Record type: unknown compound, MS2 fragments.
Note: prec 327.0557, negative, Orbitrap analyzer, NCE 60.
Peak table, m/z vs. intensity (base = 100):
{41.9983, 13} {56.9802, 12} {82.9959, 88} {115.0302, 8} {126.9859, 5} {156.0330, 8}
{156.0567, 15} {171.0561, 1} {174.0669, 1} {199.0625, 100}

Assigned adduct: [M-H]-. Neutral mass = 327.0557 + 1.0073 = 328.0630 Da.
Q: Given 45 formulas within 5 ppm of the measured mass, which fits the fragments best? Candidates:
C15H12N4O3S -0.1 ppm, 100%
C10H13ClN8OS +2.5 ppm, 100%
C9H13N8O2PS +3.0 ppm, 100%
Result: C15H12N4O3S (-0.1 ppm, RDBE 12). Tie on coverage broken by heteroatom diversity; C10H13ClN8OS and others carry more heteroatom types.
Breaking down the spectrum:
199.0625 C10H7N4O-, loss of C5H4O2S
156.0567 C9H6N3-, loss of C6H5NO3S
126.9859 C5H3O2S-, loss of C10H8N4O
82.9959 C4H3S-, loss of C11H8N4O3
41.9983 CNO-, loss of C14H11N3O2S; cyanate
Fragment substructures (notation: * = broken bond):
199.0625 *C(=O)Nc1cccc(-c2n[nH]c(C)n2)c1
156.0567 *c1cccc(-c2n[nH]c(C)n2)c1
126.9859 *c1ccc(C(=O)O)s1
82.9959 *c1ccc(*)s1
Match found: C15H12N4O3S / Cc1nc(-c2cccc(NC(=O)c3ccc(C(=O)O)s3)c2)n[nH]1
Alternative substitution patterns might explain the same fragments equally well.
